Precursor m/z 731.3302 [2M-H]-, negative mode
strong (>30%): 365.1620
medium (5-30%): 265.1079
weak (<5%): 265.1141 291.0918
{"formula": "C20H22N4O3", "instrument": "Bruker timsTOF Pro 2", "collision_energy": "40 eV", "ccs": "269.0"}
